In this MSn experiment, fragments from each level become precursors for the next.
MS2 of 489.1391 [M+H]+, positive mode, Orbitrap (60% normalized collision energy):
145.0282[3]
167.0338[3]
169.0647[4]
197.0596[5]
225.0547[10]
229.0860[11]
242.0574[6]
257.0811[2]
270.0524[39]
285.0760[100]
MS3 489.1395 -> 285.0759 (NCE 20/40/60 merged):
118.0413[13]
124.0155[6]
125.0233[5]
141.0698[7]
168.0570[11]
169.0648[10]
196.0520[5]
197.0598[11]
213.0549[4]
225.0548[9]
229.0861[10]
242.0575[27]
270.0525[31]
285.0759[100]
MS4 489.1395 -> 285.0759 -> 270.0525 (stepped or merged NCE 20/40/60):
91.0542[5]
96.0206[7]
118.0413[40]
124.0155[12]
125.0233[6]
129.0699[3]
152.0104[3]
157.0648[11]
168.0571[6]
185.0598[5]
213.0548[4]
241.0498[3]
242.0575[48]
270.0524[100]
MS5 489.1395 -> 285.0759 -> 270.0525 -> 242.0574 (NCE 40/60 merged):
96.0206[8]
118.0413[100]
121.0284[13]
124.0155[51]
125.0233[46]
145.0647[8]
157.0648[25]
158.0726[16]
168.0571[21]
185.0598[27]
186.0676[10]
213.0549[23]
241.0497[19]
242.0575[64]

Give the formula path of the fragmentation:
C24H25O11+ -(C8H12O6)-> C16H13O5+ -(CH3)-> C15H10O5+ -(CO)-> C14H10O4+
formula: C24H24O11
class: Isoflavonoid O-glycosides
smiles: COc1cc2c(=O)c(-c3ccc(O)cc3)coc2cc1OC1OC(COC(C)=O)C(O)C(O)C1O
name: 6''-O-ACETYLGLYCITIN
